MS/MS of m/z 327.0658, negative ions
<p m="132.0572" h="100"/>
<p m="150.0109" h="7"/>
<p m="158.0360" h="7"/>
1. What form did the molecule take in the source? [M-H]-
2. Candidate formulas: C16H13ClN4O2 (+1.1 ppm), C8H11F3N6O5 (-3.7 ppm), C8H17ClF4N4OS (-5.2 ppm), C10H13F4N4O2P (+5.6 ppm), C22H10F2O (+9.5 ppm); 95 CHNOPSFCl formulas within 10 ppm
3. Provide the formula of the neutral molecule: C16H13ClN4O2
4. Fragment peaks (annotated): 158.0360 C8H4N3O-; 150.0109 C8H5ClN-; 132.0572 C7H6N3-
5. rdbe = 12
6. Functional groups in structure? amide; benzene ring; imidazole; aryl chloride
7. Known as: N-(1H-1,3-benzodiazol-2-yl)-2-[(3-chlorophenyl)formamido]acetamide
8. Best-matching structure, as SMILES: c1c(Cl)cccc1C(=O)NCC(=O)Nc1nc2ccccc2[nH]1
9. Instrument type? Bruker timsTOF Pro 2
10. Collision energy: 60 eV
11. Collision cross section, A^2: 180.0
